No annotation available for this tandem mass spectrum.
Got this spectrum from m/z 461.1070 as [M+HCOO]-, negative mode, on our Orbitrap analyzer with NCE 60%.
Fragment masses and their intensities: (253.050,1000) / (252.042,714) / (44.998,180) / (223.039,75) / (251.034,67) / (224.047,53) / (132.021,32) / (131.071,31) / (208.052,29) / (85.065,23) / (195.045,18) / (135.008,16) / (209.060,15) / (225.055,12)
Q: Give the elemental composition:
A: C21H20O9
Q: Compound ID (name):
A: Daidzin
Q: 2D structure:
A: O(c1ccc2c(=O)c(-c3ccc(O)cc3)coc2c1)C1OC(CO)C(O)C(O)C1O
